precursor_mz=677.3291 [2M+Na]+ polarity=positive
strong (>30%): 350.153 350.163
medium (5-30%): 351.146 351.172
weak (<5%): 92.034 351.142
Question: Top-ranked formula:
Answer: C17H21N5O2
Question: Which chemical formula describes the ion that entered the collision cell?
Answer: C34H42N10NaO4+
Question: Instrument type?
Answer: Bruker timsTOF Pro 2
Question: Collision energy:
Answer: 60 eV
Question: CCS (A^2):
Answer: 277.1
